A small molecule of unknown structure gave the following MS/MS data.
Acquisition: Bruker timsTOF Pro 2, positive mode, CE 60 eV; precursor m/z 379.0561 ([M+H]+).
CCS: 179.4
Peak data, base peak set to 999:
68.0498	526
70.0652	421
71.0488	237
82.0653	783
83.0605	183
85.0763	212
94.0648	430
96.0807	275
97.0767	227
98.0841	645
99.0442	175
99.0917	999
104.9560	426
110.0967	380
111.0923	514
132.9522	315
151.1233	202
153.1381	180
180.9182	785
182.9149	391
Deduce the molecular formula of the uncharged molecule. C14H19ClN2O4S2
Functional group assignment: carboxylic acid, tertiary amine, sulfonamide, thiophene, aryl chloride
Structure, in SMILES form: C(C(=O)O)(C1CC1)N1CCCN(S(=O)(=O)c2ccc(Cl)s2)CC1
